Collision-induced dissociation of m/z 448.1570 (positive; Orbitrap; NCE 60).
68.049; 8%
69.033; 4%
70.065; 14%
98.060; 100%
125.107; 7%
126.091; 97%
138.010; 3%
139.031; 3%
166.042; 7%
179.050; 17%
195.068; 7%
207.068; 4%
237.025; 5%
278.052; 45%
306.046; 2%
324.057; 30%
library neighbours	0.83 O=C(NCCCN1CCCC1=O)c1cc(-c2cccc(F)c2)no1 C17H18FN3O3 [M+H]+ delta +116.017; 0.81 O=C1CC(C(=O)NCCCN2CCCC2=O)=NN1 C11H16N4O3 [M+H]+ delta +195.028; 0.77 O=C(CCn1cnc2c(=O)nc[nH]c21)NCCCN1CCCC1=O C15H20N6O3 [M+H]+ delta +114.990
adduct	[M+H]+
formula	C21H26ClN5O2S
diagnostic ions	70.065 = pyrrolinium (proline/pyrrolidine immonium)
smiles	O=C(NCCCN1CCCC1=O)c1csc(N2CCN(c3ccc(Cl)cc3)CC2)n1
